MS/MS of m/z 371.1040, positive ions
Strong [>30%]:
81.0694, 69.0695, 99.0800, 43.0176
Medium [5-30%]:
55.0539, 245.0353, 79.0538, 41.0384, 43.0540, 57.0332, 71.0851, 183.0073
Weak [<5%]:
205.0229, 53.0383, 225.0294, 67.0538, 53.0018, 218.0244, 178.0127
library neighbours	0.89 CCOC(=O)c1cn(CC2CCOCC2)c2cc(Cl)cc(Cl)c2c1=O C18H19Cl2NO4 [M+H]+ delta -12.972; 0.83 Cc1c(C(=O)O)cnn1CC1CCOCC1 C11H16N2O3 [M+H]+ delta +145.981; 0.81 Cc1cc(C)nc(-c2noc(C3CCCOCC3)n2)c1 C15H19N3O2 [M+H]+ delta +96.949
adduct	[M+H]+
formula	C17H17F3N2O2S
fragments	99.0800 C6H11O+, 81.0694 C6H9+, 69.0695 C5H9+
groups	amide, benzene ring, thiazole, trifluoromethyl
smiles	CC1(C(=O)Nc2nc(-c3cccc(C(F)(F)F)c3)cs2)CCOCC1
instrument	Orbitrap ID-X
collision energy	60% (normalized)
